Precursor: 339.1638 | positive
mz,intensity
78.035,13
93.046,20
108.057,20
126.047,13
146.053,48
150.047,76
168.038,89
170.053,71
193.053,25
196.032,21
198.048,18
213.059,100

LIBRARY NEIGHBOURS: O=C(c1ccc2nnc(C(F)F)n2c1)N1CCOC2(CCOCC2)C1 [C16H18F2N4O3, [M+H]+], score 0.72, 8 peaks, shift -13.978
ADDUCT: [M+H]+
FORMULA: C16H20F2N4O2
PRECURSOR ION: C16H21F2N4O2+
FRAGMENTS: 213.059 C8H7F2N4O+; 198.048 C8H6F2N3O+; 196.032 C8H4F2N3O+; 170.053 C7H6F2N3+; 168.038 C7H4F2N3+
SMILES: CC(C)N(C(=O)c1ccc2nnc(C(F)F)n2c1)C1CCOCC1
INSTRUMENT: Bruker timsTOF Pro 2
COLLISION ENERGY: 60 eV
